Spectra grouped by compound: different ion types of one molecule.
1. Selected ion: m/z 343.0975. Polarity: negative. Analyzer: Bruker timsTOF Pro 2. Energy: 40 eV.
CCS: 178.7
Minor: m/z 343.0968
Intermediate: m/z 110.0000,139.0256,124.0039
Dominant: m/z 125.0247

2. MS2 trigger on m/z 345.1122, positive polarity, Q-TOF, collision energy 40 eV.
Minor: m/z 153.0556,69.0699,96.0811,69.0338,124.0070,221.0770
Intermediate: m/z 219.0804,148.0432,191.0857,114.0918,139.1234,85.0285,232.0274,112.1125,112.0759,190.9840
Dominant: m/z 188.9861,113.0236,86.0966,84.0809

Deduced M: 344.1048 from 343.0975 as [M-H]-; 344.1049 from 345.1122 as [M+H]+.
Q: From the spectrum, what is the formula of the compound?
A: C14H20N2O6S
Q: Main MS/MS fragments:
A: from the [M+H]+ precursor, 219.0804 C8H15N2O3S+; 188.9861 C6H5O5S+; 113.0236 C5H5O3+; 86.0966 C5H12N+; 84.0809 C5H10N+
Q: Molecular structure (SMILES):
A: COC(=O)c1ccc(S(=O)(=O)NC(C)C(=O)N2CCCCC2)o1
Q: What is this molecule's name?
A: methyl 5-{[1-oxo-1-(piperidin-1-yl)propan-2-yl]sulfamoyl}furan-2-carboxylate
